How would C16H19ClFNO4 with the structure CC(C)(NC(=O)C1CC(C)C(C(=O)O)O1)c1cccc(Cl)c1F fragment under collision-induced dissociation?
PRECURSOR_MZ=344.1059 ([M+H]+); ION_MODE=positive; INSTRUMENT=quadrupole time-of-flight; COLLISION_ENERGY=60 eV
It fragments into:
mz,intensity
82.0655,13
83.0497,91
100.0765,14
101.0606,12
107.0301,6
108.0368,4
143.0070,100
